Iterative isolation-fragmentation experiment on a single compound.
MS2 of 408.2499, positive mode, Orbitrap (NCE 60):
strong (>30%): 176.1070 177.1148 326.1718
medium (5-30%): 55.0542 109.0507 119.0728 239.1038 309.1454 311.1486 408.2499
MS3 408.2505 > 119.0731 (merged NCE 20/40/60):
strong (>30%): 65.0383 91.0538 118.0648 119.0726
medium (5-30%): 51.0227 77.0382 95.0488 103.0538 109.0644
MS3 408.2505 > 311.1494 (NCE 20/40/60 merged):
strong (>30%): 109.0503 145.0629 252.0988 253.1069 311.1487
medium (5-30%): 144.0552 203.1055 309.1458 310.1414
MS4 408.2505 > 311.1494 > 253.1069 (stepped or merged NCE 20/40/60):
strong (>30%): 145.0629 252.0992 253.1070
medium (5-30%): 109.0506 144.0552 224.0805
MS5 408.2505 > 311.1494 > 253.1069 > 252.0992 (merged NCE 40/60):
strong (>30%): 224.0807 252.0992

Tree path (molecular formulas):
C22H30N7O+ -(C14H21N6O)-> C8H9N+
C22H30N7O+ -(C7H13)-> C15H17N7O+ -(C3H6O)-> C12H11N7+ -(H)-> C12H10N7+
1. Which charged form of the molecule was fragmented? [M+H]+
2. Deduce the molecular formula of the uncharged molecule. C22H29N7O
3. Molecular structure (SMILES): N1(c2ccc(Nc3nc(NC4CCCCC4)c4[nH]cnc4n3)c(C)c2)CCOCC1
